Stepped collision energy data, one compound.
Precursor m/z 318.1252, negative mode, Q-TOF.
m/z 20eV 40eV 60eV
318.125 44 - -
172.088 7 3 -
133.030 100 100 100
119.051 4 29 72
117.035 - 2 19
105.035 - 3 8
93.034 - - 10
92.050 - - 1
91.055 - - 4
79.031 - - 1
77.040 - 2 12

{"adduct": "[M-H]-", "fragments": "133.030 C8H5O2-, 119.051 C8H7O-, 117.035 C8H5O-, 93.034 C6H5O-, 77.040 C6H5-", "formula": "C19H17N3O2", "smiles": "Cc1cnn(-c2ccccc2)c1NC(=O)C1COc2ccccc21"}
